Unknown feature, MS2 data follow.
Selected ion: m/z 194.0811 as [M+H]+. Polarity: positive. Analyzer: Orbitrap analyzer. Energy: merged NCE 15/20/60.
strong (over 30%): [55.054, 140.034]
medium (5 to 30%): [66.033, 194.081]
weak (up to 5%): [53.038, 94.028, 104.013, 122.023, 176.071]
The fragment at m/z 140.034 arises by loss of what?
C4H6
Give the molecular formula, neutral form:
C10H11NO3
List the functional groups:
carboxylic acid; pyridine
Identify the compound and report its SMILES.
C1(Oc2cc(C(=O)O)ccn2)CCC1
